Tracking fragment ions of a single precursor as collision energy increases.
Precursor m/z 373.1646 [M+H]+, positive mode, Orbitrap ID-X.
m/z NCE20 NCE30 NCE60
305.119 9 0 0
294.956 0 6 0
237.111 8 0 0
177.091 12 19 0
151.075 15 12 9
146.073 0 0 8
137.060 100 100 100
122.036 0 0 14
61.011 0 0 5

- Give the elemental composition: C21H24O6
- Chemical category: Lignans, neolignans and related compounds > Furanoid lignans > Tetrahydrofuran lignans
- Natural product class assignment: Shikimates and Phenylpropanoids > Lignans
- In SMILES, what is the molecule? COc1cc(CC2C(=O)OCC2Cc2ccc(OC)c(OC)c2)ccc1O
- Annotated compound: Arctigenin
- Usual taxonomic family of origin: Asteraceae
